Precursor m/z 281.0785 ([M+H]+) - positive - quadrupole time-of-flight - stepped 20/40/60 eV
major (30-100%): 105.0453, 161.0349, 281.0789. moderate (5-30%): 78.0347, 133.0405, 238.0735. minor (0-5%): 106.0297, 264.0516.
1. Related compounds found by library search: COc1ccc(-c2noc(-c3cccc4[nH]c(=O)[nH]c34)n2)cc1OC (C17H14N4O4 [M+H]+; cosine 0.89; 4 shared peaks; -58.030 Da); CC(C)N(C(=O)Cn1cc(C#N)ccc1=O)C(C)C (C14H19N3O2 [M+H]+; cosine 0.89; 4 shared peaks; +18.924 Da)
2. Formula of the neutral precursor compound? C13H8N6O2
3. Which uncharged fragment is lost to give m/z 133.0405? C6H4N4O
4. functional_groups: benzene ring; imidazole
5. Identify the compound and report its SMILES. O=c1[nH]c2cccc(-c3nc(-c4cnccn4)no3)c2[nH]1
